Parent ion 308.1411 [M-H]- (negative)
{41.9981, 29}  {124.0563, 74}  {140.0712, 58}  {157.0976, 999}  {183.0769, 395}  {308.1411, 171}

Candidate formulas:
C15H20FN3O3 (-1.6 ppm), C9H21FN7O2P (+1.7 ppm), C10H20F5N3O2 (+2.6 ppm), C16H24NO3P (-3.2 ppm), C17H24ClNO2 (-3.8 ppm); 15 CHNOPSFCl formulas within 5 ppm
Predicted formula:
C15H20FN3O3
Putative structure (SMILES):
c1c(C)cc(NC(=O)NC2CCN(CC(=O)O)CC2)cc1F
Instrument:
Orbitrap ID-X
Collision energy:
NCE 20%
